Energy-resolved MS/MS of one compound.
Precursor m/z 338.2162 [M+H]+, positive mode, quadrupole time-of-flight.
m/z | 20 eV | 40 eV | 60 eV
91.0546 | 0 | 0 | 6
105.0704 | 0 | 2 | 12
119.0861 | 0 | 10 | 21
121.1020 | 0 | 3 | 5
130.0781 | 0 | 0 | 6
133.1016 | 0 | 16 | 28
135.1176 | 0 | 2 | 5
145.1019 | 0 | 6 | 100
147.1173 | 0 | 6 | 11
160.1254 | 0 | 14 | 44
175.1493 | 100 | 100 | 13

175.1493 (C13H19+) rules the low-energy spectrum, and 145.1019 (C11H13+) rules the high-energy one.
For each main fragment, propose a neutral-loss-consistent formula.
175.1493 C13H19+, 160.1254 C12H16+, 147.1173 C11H15+, 145.1019 C11H13+, 119.0861 C9H11+, 105.0704 C8H9+
Chemical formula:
C19H31NO2S
SMILES:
Cc1cc(C(C)(C)C)cc(C)c1CN1CCS(=O)(=O)CCC1C
